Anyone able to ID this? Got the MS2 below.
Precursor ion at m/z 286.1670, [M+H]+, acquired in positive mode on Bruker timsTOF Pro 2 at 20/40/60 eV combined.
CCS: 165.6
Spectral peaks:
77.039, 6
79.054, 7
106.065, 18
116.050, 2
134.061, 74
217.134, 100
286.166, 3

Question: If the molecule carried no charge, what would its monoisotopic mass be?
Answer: 285.1590
Question: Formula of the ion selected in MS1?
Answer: C15H20N5O+
Question: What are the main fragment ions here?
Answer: 217.134 C13H17N2O+; 134.061 C8H8NO+; 106.065 C7H8N+; 79.054 C6H7+; 77.039 C6H5+
Question: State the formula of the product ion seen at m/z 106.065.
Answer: C7H8N+
Question: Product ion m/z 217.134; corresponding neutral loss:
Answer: C2H3N3
Question: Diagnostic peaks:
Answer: 77.039 = phenyl
Question: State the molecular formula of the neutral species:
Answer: C15H19N5O
Question: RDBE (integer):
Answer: 9
Question: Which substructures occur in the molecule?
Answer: amide; tertiary amine; benzene ring; piperidine
Question: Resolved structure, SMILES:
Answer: NC(=O)c1cccc(CN2CCCCC2c2nc[nH]n2)c1
